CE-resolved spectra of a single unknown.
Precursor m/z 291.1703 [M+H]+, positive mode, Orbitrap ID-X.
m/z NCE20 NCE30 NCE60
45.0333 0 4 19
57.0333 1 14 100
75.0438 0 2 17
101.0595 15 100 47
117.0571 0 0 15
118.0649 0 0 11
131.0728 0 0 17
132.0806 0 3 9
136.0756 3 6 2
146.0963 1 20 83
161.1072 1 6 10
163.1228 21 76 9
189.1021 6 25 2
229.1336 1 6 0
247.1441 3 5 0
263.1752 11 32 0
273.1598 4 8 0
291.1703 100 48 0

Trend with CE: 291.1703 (C16H23N2O3+) dominant early, 57.0333 (C3H5O+) dominant late.
Which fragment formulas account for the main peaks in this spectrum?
263.1752 C15H23N2O2+; 189.1021 C11H13N2O+; 163.1228 C10H15N2+; 146.0963 C10H12N+; 131.0728 C9H9N+; 118.0649 C8H8N+; 117.0571 C8H7N+; 101.0595 C5H9O2+
Based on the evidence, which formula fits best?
C16H22N2O3
Elucidated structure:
CC1OCCOC1C(=O)N1CCC(c2ccccn2)CC1
What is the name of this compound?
rac-2-{1-[(2R,3R)-3-methyl-1,4-dioxane-2-carbonyl]piperidin-4-yl}pyridine
